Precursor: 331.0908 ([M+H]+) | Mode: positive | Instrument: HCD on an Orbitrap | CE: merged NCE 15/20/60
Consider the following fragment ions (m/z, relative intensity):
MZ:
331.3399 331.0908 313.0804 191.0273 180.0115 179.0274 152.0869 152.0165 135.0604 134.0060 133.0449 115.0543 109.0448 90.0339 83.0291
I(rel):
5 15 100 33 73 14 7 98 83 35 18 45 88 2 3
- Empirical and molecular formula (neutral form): C17H15FN2O2S
- Substructures: amide; alcohol; benzene ring; aryl fluoride
- Molecular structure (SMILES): O=C(NCC(CO)c1ccc(F)cc1)c1nsc2ccccc12
